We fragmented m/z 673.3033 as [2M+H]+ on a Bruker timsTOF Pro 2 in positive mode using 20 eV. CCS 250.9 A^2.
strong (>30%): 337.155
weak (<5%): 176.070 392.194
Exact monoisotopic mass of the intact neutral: 336.1474. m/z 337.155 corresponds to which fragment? C20H21N2O3+. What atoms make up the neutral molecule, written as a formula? C20H20N2O3. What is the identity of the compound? N-[2-(1-benzofuran-2-yl)ethyl]-4-(acetamidomethyl)benzamide. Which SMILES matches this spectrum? C(NC(C)=O)c1ccc(C(=O)NCCc2cc3ccccc3o2)cc1.
